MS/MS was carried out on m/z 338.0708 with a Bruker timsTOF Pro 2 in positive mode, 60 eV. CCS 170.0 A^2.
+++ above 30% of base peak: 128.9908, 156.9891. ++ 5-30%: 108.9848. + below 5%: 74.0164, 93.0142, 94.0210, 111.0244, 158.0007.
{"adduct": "[M+H]+", "neutral_mass": "337.0629", "precursor_ion": "C15H14ClFN3O3+", "fragments": "128.9908 C6H3ClF+", "formula": "C15H13ClFN3O3", "smiles": "O=c1cc(C2CCN(C(=O)c3cc(F)ccc3Cl)C2)[nH]c(=O)[nH]1"}
